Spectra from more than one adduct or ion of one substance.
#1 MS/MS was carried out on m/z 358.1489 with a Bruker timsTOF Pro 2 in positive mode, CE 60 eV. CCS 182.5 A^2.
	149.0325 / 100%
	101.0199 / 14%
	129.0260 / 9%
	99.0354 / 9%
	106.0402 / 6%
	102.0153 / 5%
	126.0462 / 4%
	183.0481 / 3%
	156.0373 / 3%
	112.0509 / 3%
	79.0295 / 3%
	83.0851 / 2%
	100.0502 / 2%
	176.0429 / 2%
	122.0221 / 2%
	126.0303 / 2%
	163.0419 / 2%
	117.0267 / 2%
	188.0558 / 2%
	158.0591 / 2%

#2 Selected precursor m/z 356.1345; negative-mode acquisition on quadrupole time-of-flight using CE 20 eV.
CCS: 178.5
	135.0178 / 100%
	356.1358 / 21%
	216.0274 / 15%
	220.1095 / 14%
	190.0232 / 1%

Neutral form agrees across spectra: 357.1416 from 358.1489 as [M+H]+, 357.1418 from 356.1345 as [M-H]-.
{"formula": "C15H18F3N5O2", "fragments": "from the [M+H]+ precursor, 149.0325 C5H4F3N2+, 129.0260 C5H3F2N2+, 106.0402 C5H4N3+, 102.0153 C4H2F2N+, 99.0354 C4H4FN2+", "smiles": "O=C(Cc1noc(Cn2ccc(C(F)(F)F)n2)n1)NC1CCCCC1"}
